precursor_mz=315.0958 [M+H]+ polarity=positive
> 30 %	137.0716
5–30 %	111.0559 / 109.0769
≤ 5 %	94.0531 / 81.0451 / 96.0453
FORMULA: C14H13F3N2O3
GROUPS: benzene ring; trifluoromethyl
SMILES: Cc1cnn(CCOc2ccc(OC(F)(F)F)cc2)c(=O)c1
NAME: 5-methyl-2-{2-[4-(trifluoromethoxy)phenoxy]ethyl}-2,3-dihydropyridazin-3-one
INSTRUMENT: Bruker timsTOF Pro 2
COLLISION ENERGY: 40 eV
CCS: 168.2
